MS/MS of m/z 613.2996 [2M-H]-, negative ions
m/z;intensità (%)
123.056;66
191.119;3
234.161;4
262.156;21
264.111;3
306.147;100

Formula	C15H21N3O4
Precursor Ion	C30H41N6O8-
Rdbe	7
Smiles	CCn1nc(C(=O)N2CCCCC2CCC(=O)O)ccc1=O
Instrument	Bruker timsTOF Pro 2
Collision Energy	60 eV
Ccs	239.3
